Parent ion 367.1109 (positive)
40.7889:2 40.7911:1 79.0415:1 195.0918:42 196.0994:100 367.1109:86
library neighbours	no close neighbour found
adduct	[M+H]+
neutral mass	366.1038
formula	C20H18N2O3S
smiles	COc1ccc(S(=O)(=O)Nc2ccccc2C=Cc2ccncc2)cc1
instrument	Orbitrap ID-X
collision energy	NCE 20%
